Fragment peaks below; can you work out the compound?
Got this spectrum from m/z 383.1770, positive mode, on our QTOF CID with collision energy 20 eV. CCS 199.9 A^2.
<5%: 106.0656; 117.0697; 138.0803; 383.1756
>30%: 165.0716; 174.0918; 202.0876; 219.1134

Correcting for [M+H]+, the parent compound comes out at 383.1770 - 1.0073 = 382.1697 Da.
Mass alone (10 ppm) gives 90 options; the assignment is C22H23FN2O3, error +1.2 ppm, RDBE 12.
Fragments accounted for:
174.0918 C11H12NO+, loss of C11H12FNO2
165.0716 C10H10FO+, loss of C12H14N2O2
Structure: O=C(Cc1ccc(NC(=O)C2CC2)cc1)NC1CCCOc2c(F)cccc21 (C22H23FN2O3).
